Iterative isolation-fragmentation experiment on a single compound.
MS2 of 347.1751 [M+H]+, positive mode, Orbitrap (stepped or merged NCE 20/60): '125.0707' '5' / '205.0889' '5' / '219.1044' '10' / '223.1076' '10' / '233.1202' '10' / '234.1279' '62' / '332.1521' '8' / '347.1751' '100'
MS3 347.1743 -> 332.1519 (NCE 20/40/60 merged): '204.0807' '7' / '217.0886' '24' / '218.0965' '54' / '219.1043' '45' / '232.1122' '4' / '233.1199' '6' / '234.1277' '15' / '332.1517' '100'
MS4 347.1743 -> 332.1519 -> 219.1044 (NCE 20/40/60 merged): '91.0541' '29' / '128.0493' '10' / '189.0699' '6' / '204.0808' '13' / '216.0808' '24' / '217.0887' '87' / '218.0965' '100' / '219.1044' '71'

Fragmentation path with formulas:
C22H23N2O2+ -(CH3)-> C21H20N2O2+ -(C5H7NO2)-> C16H13N+
{"formula": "C22H22N2O2", "smiles": "C(=O)(c1cc(-c2ccc(CC)cc2)nc2ccccc12)N1CCOCC1"}
